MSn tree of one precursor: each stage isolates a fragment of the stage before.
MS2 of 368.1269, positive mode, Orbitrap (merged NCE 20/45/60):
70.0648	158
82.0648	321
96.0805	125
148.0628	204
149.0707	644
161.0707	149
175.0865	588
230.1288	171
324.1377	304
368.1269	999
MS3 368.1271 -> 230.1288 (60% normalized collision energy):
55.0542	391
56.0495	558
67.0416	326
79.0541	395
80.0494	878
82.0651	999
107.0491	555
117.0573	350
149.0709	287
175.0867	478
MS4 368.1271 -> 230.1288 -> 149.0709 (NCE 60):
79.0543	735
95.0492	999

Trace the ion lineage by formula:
C16H22N3O5S+ -(C3H6O4S)-> C13H16N3O+ -(C5H7N)-> C8H9N2O+
{"adduct": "[M+H]+", "formula": "C16H21N3O5S", "smiles": "Cc1ccc2oc(N3CCN(CCS(=O)(=O)CC(=O)O)CC3)nc2c1"}
